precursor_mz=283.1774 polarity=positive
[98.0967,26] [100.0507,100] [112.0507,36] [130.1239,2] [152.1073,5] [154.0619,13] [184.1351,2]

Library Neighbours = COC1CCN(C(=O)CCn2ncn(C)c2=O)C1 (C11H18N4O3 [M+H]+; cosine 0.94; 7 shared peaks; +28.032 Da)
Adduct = [M+H]+
Neutral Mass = 282.1692
Formula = C13H22N4O3
Groups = amide, methoxy, piperidine
Smiles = C(=O)(CCn1ncn(C)c1=O)N1CCC(C)C(OC)C1
Name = 1-[3-(3-methoxy-4-methylpiperidin-1-yl)-3-oxopropyl]-4-methyl-4,5-dihydro-1H-1,2,4-triazol-5-one
Instrument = Bruker timsTOF Pro 2
Collision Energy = 40 eV
